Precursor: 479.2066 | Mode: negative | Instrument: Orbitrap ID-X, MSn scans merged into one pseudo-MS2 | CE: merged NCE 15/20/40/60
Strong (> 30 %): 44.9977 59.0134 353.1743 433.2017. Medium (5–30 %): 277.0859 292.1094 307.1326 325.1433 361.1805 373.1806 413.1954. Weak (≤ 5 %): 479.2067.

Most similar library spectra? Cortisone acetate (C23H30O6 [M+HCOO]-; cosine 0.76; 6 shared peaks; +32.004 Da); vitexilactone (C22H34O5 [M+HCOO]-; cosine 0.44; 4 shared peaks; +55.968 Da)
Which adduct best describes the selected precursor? [M+HCOO]-
Formula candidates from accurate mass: C17H36F2N2O4S2 (-0.1 ppm), C19H34N2O7S (-0.6 ppm), C15H28ClFN10O2 (+3.4 ppm), C24H31FO6 (-4.8 ppm); 78 CHNOPSFCl formulas within 5 ppm
What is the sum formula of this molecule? C24H31FO6
What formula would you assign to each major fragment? 433.2017 C24H30FO6-, 59.0134 C2H3O2-, 44.9977 CHO2-
Into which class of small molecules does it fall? Steroids and steroid derivatives / Pregnane steroids
Known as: Dexamethasone acetate
Canonical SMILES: C12(C)CC(O)C3(F)C(CCC4=CC(=O)C=CC43C)C1CC(C)C2(O)C(=O)COC(C)=O
